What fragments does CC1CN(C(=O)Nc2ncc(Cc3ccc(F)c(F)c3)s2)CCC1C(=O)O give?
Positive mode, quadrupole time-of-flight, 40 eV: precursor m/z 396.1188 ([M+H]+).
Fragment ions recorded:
mz & Relative intensity & label \\
253.025 & 100.0 & C11H7F2N2OS+ \\
124.076 & 34.2 & C7H10NO+ \\
144.102 & 27.5 & C7H14NO2+ \\
98.096 & 27.1 & C6H12N+ \\
126.092 & 24.0 & C7H12NO+ \\
81.070 & 14.8 & C6H9+ \\
227.046 & 14.1 &  \\
142.087 & 13.9 & C7H12NO2+ \\
170.082 & 11.7 & C8H12NO3+ \\
255.021 & 6.8 &  \\
152.071 & 6.3 & C8H10NO2+ \\
127.036 & 4.5 & C7H5F2+ \\
CCS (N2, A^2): 197.8
